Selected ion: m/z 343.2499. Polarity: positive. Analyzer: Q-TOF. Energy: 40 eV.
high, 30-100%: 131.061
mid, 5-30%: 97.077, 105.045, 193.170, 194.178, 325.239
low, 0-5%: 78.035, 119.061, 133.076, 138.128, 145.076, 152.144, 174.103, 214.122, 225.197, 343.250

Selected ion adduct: [M+H]+. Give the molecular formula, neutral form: C20H30N4O. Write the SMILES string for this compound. CC1CCC(O)(CN2CCN(Cc3cn4ccccc4n3)CC2)CC1. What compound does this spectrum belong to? 1-{[4-({imidazo[1,2-a]pyridin-2-yl}methyl)piperazin-1-yl]methyl}-4-methylcyclohexan-1-ol.
